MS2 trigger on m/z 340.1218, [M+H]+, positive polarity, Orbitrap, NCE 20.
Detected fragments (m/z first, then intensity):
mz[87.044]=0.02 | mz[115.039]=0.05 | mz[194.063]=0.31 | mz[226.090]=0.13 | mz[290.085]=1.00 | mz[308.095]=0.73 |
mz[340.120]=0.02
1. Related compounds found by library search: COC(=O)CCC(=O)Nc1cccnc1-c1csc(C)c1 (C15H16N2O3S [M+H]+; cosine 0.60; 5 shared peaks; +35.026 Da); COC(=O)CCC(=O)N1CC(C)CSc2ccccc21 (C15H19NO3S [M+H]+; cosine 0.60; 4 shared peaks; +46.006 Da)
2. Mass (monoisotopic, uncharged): 339.1140
3. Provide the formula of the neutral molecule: C16H21NO5S
4. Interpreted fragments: 308.095 C15H18NO4S+, 290.085 C15H16NO3S+, 226.090 C11H16NO2S+, 194.063 C10H12NOS+, 115.039 C5H7O3+
5. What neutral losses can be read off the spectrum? CH4O (methanol) to 308.095
6. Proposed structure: COC(=O)c1c(NC(=O)CCCC(=O)O)sc2c1CCCCC2
